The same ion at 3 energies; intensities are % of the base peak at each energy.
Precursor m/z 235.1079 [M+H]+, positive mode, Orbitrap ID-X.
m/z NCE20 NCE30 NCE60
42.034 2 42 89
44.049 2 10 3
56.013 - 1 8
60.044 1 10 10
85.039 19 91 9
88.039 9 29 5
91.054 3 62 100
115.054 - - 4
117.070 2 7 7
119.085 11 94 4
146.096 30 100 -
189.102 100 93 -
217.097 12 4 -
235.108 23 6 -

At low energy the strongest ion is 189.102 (C11H13N2O+), but at high energy 91.054 (C7H7+) outgrows it.
{"fragments": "217.097 C12H13N2O2+, 189.102 C11H13N2O+, 146.096 C10H12N+, 119.085 C9H11+, 91.054 C7H7+, 88.039 C3H6NO2+, 85.039 C3H5N2O+, 60.044 C2H6NO+", "formula": "C12H14N2O3", "smiles": "O=C(O)CN1CCC(c2ccccc2)NC1=O"}
